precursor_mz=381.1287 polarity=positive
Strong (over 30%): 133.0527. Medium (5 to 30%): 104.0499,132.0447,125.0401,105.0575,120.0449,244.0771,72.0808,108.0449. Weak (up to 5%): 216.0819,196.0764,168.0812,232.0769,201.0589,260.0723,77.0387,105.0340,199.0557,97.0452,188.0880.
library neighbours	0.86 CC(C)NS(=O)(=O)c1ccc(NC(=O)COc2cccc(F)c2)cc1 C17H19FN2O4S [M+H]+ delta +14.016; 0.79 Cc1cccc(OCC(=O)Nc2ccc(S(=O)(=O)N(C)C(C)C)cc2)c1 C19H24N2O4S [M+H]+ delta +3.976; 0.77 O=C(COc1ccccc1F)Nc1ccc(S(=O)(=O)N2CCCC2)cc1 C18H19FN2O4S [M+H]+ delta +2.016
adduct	[M+H]+
neutral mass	380.1206
formula	C18H21FN2O4S
smiles	CCN(CC)S(=O)(=O)c1ccc(NC(=O)COc2ccccc2F)cc1
instrument	Bruker timsTOF Pro 2
collision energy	40 eV
ccs	192.5
